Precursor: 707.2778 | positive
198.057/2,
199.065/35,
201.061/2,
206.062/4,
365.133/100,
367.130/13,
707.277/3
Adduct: [2M+Na]+
Formula: C16H26N2O2S2
Groups: amide; thiazole
Smiles: n1c(CS(=O)CC(=O)NC(C)(C)CC)csc1C1CCCC1
Instrument: Bruker timsTOF Pro 2
Collision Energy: 20/40/60 eV combined
Ccs: 278.4
